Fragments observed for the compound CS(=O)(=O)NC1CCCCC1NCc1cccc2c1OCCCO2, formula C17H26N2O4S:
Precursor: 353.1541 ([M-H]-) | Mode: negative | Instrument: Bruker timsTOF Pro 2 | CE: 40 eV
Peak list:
63.9623:15[O2S-] 64.9713:18[HO2S-] 78.9864:17[CH3O2S-] 93.9969:100[CH4NO2S-] 121.0303:4[C7H5O2-] 122.0376:3[C7H6O2-] 136.0392:15[C7H6NO2-] 145.0629:3 178.0883:6[C10H12NO2-] 191.0862:54[C7H15N2O2S-] 203.0852:39[C8H15N2O2S-] 203.0893:7 233.1310:14[C13H17N2O2-] 353.1553:88[C17H25N2O4S-]
